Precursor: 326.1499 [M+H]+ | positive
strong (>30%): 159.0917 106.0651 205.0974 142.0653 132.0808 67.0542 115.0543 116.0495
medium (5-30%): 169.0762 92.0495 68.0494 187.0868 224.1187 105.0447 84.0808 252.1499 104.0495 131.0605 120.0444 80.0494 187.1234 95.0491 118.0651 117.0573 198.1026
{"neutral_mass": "325.1426", "formula": "C18H19N3O3", "smiles": "O=C(O)c1cccc(N2CCCC(C(=O)Nc3ccccc3)C2)n1", "name": "6-[3-(phenylcarbamoyl)piperidin-1-yl]pyridine-2-carboxylic acid", "instrument": "Orbitrap ID-X", "collision_energy": "NCE 60%"}
